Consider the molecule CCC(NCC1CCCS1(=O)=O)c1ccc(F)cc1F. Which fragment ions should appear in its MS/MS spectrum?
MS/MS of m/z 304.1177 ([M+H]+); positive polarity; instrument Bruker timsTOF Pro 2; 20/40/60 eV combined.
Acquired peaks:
101.021 2
127.036 100 C7H5F2+
133.033 3 C5H9O2S+
150.059 28 C5H12NO2S+
155.068 24 C9H9F2+
